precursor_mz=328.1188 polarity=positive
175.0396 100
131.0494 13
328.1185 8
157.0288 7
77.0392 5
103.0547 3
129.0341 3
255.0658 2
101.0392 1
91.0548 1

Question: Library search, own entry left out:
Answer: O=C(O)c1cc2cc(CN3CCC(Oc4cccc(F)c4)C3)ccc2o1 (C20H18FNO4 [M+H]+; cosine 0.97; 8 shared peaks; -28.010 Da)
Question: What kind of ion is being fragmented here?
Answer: [M+H]+
Question: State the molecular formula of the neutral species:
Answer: C18H17NO5
Question: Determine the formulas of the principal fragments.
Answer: 175.0396 C10H7O3+, 157.0288 C10H5O2+, 131.0494 C9H7O+
Question: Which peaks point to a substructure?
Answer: 77.0392 = phenyl
Question: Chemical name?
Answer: 5-{[2-(furan-2-yl)morpholin-4-yl]methyl}-1-benzofuran-2-carboxylic acid
Question: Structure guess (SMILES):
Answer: O=C(O)c1cc2cc(CN3CCOC(c4ccco4)C3)ccc2o1
Question: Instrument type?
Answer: Bruker timsTOF Pro 2
Question: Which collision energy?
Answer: stepped 20/40/60 eV
Question: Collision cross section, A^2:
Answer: 184.0
